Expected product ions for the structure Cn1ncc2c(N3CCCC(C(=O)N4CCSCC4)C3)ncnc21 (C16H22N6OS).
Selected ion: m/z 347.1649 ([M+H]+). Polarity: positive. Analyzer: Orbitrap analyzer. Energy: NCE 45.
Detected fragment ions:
"ProductMz","intensity","ion"
"42.0338","32","C2H4N+"
"67.0541","55","C5H7+"
"94.0649","201","C6H8N+"
"151.0612","213",""
"216.1243","121","C11H14N5+"
"226.1087","45","C12H12N5+"
"244.1191","999","C12H14N5O+"
"347.1642","91","C16H23N6OS+"
